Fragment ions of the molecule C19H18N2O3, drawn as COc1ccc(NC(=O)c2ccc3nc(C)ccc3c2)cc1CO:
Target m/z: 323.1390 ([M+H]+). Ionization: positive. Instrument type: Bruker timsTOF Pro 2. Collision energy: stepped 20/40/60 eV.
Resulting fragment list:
strong (>30%): 143.0735 170.0607 323.1393 305.1287 142.0657
medium (5-30%): 115.0547 307.1108 172.0755
weak (<5%): 128.0500 275.1183 279.1140 162.0551 308.1099 132.0451 277.1338
